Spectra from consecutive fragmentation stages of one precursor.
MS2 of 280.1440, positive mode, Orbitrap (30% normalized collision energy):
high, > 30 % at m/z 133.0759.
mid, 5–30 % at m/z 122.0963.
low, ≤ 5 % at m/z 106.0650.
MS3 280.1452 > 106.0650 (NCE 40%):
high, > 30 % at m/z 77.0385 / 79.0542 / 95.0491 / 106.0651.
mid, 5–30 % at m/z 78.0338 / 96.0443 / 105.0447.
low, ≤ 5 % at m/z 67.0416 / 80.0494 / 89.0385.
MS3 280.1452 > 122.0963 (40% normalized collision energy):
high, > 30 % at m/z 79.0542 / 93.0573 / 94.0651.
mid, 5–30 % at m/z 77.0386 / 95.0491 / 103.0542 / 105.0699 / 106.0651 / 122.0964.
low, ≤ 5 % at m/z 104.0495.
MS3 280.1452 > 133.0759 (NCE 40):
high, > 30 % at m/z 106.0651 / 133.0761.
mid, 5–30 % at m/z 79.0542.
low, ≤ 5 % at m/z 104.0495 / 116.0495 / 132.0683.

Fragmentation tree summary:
C17H18N3O+ -(C10H10N2O)-> C7H8N+
C17H18N3O+ -(C9H6N2O)-> C8H12N+
C17H18N3O+ -(C9H9NO)-> C8H9N2+
State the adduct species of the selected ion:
[M+H]+
Deduce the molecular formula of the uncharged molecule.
C17H17N3O
Structure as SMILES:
CCc1ccc(NC(=O)Nc2c[nH]c3ccccc23)cc1
